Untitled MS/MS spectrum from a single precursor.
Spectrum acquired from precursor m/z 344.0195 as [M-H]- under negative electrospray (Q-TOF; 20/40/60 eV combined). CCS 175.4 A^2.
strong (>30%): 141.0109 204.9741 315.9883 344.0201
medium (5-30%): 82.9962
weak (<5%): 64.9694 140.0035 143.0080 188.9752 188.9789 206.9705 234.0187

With [M-H]- as the ion type, we get M = 344.0195 + 1.0073 = 345.0268.
There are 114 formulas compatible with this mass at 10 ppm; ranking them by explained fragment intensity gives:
C11H11N3O8S +0.3 ppm, 100%
C11H10F2N5O2PS +2.0 ppm, 100%
C14H16ClNO3S2 +2.2 ppm, 100%
C13H16NO4PS2 +2.7 ppm, 100%
Fragment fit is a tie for C14H16ClNO3S2 and C11H11N3O8S. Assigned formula C14H16ClNO3S2 (+2.2 ppm, RDBE 7).
Top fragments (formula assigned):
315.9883 C12H11ClNO3S2-, loss of ethylene (C2H4)
204.9741 C7H6ClO3S-, loss of C7H9NS
141.0109 C7H6ClO-, loss of C7H9NO2S2
82.9962 C4H3S-, loss of C10H12ClNO3S
Note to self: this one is CCOc1cc(C)c(Cl)cc1S(=O)(=O)NCc1cccs1, C14H16ClNO3S2.
Some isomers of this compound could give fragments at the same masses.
